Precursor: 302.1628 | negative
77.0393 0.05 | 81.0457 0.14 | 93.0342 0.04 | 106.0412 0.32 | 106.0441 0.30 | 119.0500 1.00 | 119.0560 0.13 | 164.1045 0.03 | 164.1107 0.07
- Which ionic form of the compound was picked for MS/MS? [M-H]-
- Neutral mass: 303.1695
- Composition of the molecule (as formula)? C15H21N5O2
- Peak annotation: 164.1107 C10H14NO-, 106.0441 C7H6O-, 106.0412 C5H4N3-, 93.0342 C6H5O-, 81.0457 C4H5N2-, 77.0393 C6H5-
- Functional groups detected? amide; phenol; primary amine; benzene ring
- Resolved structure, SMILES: CC(CCc1ccc(O)cc1)NC(=O)c1cn(CCN)nn1
- Instrument: Bruker timsTOF Pro 2
- Which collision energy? 60 eV
- CCS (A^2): 169.2
